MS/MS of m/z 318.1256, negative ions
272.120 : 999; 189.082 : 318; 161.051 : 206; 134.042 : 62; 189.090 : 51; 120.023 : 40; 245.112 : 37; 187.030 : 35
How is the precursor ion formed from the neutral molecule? [M+HCOO]-. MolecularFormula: C15H16FN3O. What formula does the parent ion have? C16H17FN3O3-. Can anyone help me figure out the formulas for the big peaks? 272.120 C15H15FN3O-; 245.112 C14H14FN2O-; 189.082 C11H10FN2-; 161.051 C9H6FN2-; 134.042 C8H5FN-. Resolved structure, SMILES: N#Cc1cc(F)ccc1N1CCCC1C(=O)NC1CC1. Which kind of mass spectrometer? Bruker timsTOF Pro 2. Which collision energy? stepped 20/40 eV. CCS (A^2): 172.5.
